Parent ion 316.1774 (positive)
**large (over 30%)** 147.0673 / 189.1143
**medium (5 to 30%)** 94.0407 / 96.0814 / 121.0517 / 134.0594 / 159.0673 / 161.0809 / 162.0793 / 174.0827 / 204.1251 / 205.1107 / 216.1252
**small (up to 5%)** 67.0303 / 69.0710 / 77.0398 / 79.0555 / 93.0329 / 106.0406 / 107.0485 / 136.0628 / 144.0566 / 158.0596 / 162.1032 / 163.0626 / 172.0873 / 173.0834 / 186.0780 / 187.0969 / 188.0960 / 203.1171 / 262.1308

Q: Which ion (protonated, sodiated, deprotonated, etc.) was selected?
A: [M+H]+
Q: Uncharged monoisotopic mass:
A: 315.1695
Q: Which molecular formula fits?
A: C16H21N5O2
Q: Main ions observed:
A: 216.1252 C11H14N5+; 204.1251 C10H14N5+; 189.1143 C10H13N4+; 187.0969 C10H11N4+; 162.0793 C7H8N5+; 94.0407 C4H4N3+; 69.0710 C5H9+
Q: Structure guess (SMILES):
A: Nc1nc(C2CCCC2)ncc1-c1noc(COCC2CC2)n1
Q: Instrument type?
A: Bruker timsTOF Pro 2
Q: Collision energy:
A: 60 eV
Q: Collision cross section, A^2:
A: 185.1
